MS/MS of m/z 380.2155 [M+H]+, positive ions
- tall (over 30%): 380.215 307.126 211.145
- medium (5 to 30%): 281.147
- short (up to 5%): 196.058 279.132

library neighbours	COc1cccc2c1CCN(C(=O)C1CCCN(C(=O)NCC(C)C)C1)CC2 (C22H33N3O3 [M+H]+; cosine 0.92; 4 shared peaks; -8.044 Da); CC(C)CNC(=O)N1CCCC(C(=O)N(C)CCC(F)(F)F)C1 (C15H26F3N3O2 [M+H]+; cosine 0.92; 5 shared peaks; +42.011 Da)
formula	C20H27F2N3O2
smiles	CC(C)CNC(=O)N1CCCC(C(=O)N2CCc3c(F)cc(F)cc3C2)C1
instrument	Bruker timsTOF Pro 2
collision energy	20 eV
ccs	194.6
